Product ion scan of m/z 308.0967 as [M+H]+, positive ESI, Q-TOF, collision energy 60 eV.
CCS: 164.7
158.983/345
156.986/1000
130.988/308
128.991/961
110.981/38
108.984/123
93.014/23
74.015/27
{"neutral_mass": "307.0888", "formula": "C15H15ClFN3O", "fragments": "156.986 C7H3ClFO+, 128.991 C6H3ClF+, 108.984 C6H2Cl+", "groups": "amide; benzene ring; piperidine; imidazole; aryl fluoride; aryl chloride", "smiles": "O=C(c1ccc(F)cc1Cl)N1CCCC(n2ccnc2)C1"}
